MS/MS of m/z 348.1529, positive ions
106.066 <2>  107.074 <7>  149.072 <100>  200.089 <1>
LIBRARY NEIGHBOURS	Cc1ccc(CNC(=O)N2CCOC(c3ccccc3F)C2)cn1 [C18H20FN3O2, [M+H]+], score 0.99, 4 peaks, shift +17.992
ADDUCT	[M+H]+
FORMULA	C18H19F2N3O2
GROUPS	urea; benzene ring; pyridine; morpholine; aryl fluoride
SMILES	Cc1ccc(CNC(=O)N2CCOC(c3ccc(F)c(F)c3)C2)cn1
NAME	2-(3,4-difluorophenyl)-N-[(6-methylpyridin-3-yl)methyl]morpholine-4-carboxamide
INSTRUMENT	Bruker timsTOF Pro 2
COLLISION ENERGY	40 eV
CCS	169.8
